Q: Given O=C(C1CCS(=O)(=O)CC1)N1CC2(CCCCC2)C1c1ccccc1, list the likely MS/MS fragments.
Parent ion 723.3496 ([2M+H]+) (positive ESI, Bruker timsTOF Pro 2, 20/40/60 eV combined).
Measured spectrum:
Mass,INTENSITY
117.0705,8
129.0705,3
133.0325,5
143.0860,4
161.0275,47
185.1330,16
190.0544,7
362.1790,100
